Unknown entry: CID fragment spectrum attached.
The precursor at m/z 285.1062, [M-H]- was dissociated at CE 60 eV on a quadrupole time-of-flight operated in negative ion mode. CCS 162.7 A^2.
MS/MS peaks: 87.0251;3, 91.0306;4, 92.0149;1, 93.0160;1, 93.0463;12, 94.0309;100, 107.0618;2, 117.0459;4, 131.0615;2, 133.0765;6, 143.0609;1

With [M-H]- as the ion type, we get M = 285.1062 + 1.0073 = 286.1135.
Elemental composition C13H16F2N2O3 (+2.0 ppm, RDBE 6), picked from 30 formulas within 10 ppm.
Fragment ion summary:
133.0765 C8H9N2-, loss of C5H6F2O3
117.0459 C7H5N2-, loss of C6H10F2O3
93.0463 C5H5N2-, loss of C8H10F2O3
91.0306 C5H3N2-, loss of C8H12F2O3
87.0251 C4H4FO-, loss of C9H11FN2O2
These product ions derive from CC1CN(c2ncccc2C(=O)O)CC(C)(C(F)F)O1, molecular formula C13H16F2N2O3.
